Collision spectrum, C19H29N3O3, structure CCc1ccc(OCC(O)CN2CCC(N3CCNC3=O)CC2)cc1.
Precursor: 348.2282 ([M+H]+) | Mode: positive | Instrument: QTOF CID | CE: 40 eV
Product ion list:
- large (above 30% of base peak): 98.097 [C6H12N+],262.181 [C16H24NO2+]
- medium (5-30%): 96.081 [C6H10N+],122.097 [C8H12N+],125.071 [C6H9N2O+],139.087 [C7H11N2O+],140.108 [C8H14NO+],153.103 [C8H13N2O+],182.129 [C9H16N3O+],260.165 [C16H22NO2+],348.229 [C19H30N3O3+]
- small (below 5%): 84.081 [C5H10N+],97.089 [C6H11N+],135.081 [C9H11O+],161.097 [C11H13O+],210.160 [C11H20N3O+],226.156 [C11H20N3O2+]
